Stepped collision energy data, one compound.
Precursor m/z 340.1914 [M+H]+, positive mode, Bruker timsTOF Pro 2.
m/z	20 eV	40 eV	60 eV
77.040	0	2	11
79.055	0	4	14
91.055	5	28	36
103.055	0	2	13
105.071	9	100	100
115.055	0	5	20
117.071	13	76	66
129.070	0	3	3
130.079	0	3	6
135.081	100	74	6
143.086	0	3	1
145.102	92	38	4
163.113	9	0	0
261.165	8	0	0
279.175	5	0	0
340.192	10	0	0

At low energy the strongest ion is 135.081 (C9H11O+), but at high energy 105.071 (C8H9+) outgrows it.
FRAGMENTS: 145.102 C11H13+, 135.081 C9H11O+, 117.071 C9H9+, 115.055 C9H7+, 105.071 C8H9+, 103.055 C8H7+, 91.055 C7H7+, 79.055 C6H7+
FORMULA: C21H25NO3
SMILES: O=C(NCc1ccc(CCO)cc1)C1CCCOC1c1ccccc1
